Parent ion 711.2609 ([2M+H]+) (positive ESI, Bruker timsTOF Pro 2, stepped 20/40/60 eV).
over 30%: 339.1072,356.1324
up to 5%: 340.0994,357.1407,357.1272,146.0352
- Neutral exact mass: 355.1256
- MolecularFormula: C15H16F3N5O2
- Structural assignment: CC1(C)C(C(F)(F)F)CCN1C(=O)c1ccnc2c(C(N)=O)cnn12
